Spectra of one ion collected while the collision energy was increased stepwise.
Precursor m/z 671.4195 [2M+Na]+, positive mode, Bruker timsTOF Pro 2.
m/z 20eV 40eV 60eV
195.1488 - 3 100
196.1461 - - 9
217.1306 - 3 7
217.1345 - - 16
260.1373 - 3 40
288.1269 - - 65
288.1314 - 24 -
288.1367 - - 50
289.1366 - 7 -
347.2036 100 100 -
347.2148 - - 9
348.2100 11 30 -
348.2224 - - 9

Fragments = 288.1314 C13H19N3NaO3+; 260.1373 C12H19N3NaO2+; 195.1488 C11H19N2O+
Formula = C16H28N4O3
Smiles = CCCNC(=O)NC(=O)CN1CCN(C(=O)C2CCCC2)CC1
